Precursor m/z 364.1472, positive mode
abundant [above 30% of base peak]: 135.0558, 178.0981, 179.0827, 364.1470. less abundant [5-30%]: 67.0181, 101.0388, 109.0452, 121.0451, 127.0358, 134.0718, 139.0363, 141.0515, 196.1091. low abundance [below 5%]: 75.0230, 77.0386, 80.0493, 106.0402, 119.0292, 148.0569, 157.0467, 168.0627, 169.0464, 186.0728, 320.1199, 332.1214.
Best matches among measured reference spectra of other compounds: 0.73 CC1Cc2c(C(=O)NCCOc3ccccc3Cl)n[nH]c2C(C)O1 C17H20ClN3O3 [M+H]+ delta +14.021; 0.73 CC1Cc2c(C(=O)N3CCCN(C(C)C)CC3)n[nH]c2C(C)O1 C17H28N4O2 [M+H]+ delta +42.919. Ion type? [M+H]+. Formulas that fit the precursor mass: C18H19F2N3O3 (+1.3 ppm), C13H19F6N3O2 (+4.9 ppm), C14H23F2N5S2 (+10.0 ppm); 84 CHNOPSFCl formulas within 10 ppm. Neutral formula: C18H19F2N3O3. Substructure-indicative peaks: 109.0452 = fluorobenzyl; 77.0386 = phenyl. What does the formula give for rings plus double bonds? 10. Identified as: rac-(5R,7S)-N-[3-(2,6-difluorophenyl)oxetan-3-yl]-5,7-dimethyl-1H,4H,5H,7H-pyrano[3,4-c]pyrazole-3-carboxamide. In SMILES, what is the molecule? O=C(NC1(c2c(F)cccc2F)COC1)c1n[nH]c2c1CC(C)OC2C. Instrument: Bruker timsTOF Pro 2. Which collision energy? stepped 20/40/60 eV. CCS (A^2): 183.6.
